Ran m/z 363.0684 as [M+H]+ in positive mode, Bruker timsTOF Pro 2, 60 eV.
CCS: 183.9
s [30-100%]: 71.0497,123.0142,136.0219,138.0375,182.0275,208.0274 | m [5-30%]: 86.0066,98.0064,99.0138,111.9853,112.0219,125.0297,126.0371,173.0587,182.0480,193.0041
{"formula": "C16H15ClN4O2S", "smiles": "Cn1c(NC(=O)c2csc(C3CCCO3)n2)nc2cccc(Cl)c21", "name": "N-(7-chloro-1-methyl-1H-1,3-benzodiazol-2-yl)-2-(oxolan-2-yl)-1,3-thiazole-4-carboxamide"}
